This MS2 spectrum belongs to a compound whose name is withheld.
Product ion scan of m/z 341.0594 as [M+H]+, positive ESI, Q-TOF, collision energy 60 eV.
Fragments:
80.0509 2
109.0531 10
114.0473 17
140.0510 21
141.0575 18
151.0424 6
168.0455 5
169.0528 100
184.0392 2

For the [M+H]+ case the neutral comes to 341.0594 - 1.0073 = 340.0521 Da.
Of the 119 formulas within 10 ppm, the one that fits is C17H12N2O4S (+1.0 ppm, RDBE 13).
Sub-formulas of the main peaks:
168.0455 C11H6NO+, loss of C6H7NO3S
140.0510 C10H6N+, loss of C7H7NO4S
109.0531 C6H7NO+, loss of C11H6NO3S
These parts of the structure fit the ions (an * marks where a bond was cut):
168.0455 *c1ccc2c3c(cccc13)C(=O)N2
109.0531 *Nc1ccccc1O
The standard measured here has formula C17H12N2O4S and structure O=C1Nc2ccc(S(=O)(=O)Nc3ccccc3O)c3cccc1c23.
